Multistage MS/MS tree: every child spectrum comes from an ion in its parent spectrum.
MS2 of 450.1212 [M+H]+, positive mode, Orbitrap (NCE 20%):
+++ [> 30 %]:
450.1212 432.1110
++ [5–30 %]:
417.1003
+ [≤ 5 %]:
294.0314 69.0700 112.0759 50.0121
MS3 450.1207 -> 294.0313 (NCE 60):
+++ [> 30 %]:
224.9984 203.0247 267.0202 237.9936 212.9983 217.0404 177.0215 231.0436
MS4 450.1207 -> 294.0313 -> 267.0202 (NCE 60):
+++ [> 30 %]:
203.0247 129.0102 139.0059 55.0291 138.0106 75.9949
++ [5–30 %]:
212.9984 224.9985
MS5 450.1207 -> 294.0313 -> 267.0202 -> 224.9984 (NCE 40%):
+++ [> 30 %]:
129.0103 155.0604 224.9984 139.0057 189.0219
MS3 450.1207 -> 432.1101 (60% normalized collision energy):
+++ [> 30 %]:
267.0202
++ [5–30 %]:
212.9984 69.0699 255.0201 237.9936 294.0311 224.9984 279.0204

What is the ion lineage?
C19H22Cl2N7O2+ -(H2O)-> C19H20Cl2N7O+
Formula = C19H21Cl2N7O2
Name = JAK/HDAC-IN-1
Smiles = O=C(CCCCCn1cc(Nc2ncc(Cl)c(Nc3ccc(Cl)cc3)n2)cn1)NO
